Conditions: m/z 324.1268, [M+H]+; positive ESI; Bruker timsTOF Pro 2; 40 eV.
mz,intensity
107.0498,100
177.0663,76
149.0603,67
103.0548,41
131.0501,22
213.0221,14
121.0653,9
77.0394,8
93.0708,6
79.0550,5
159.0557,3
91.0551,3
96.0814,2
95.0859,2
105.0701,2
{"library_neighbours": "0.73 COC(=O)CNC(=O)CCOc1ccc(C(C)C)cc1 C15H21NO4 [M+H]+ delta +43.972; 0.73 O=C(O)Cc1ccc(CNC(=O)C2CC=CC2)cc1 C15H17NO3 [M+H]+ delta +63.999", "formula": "C16H21NO4S", "diagnostic_ions": "91.0551 = benzyl/tropylium; 77.0394 = phenyl", "rdbe": "7", "groups": "carboxylic acid; sulfonamide; benzene ring", "smiles": "CC1=C(C)CN(S(=O)(=O)c2ccc(CCC(=O)O)cc2)CC1"}
